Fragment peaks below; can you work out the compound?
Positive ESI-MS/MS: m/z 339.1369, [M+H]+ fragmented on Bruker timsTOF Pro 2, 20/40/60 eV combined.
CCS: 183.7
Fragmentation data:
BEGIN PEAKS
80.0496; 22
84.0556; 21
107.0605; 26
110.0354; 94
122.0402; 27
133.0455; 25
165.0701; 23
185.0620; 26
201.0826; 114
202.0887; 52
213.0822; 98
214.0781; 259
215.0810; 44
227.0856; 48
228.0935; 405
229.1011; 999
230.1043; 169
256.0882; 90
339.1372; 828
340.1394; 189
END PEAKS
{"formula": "C17H15FN6O", "name": "3-[3-(4-fluorophenyl)-5H,6H,7H,8H-pyrido[4,3-c]pyridazine-6-carbonyl]-1-methyl-1H-1,2,4-triazole", "smiles": "Cn1cnc(C(=O)N2CCc3nnc(-c4ccc(F)cc4)cc3C2)n1"}
